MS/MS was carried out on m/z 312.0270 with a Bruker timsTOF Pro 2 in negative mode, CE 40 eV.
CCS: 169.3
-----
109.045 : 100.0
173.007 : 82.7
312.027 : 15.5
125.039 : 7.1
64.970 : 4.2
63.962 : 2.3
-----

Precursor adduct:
[M-H]-
Formula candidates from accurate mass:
C14H13ClFNO2S (+1.0 ppm), C13H13FNO3PS (+1.6 ppm), C10H17FNO3PS2 (-9.2 ppm); 75 CHNOPSFCl formulas within 10 ppm
Elemental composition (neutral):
C14H13ClFNO2S
Compound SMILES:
Cc1cc(S(=O)(=O)NCc2ccccc2Cl)ccc1F
